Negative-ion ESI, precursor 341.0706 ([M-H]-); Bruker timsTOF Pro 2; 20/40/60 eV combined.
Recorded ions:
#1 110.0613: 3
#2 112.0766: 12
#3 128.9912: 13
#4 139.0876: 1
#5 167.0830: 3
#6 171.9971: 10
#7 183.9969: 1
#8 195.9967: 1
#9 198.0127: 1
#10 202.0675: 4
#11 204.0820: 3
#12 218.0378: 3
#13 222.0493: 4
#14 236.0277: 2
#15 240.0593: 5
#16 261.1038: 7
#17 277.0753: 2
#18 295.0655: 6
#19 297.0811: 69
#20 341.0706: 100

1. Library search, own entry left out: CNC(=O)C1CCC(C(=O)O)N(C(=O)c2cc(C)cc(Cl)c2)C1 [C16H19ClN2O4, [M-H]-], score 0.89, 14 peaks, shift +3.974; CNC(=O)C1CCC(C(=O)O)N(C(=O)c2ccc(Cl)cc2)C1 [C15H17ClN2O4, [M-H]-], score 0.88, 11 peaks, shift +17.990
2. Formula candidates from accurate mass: C15H16ClFN2O4 (-1.1 ppm), C10H17Cl2FN6O2 (+1.4 ppm), C22H15O2P (-9.0 ppm); 104 CHNOPSFCl formulas within 10 ppm
3. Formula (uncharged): C15H16ClFN2O4
4. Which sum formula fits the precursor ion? C15H15ClFN2O4-
5. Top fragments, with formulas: 297.0811 C14H15ClFN2O2-; 261.1038 C14H14FN2O2-; 171.9971 C7H4ClFNO-; 128.9912 C6H3ClF-; 112.0766 C6H10NO-
6. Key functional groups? carboxylic acid; amide; benzene ring; piperidine; aryl fluoride; aryl chloride
7. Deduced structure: CNC(=O)C1CCC(C(=O)O)N(C(=O)c2ccc(F)c(Cl)c2)C1
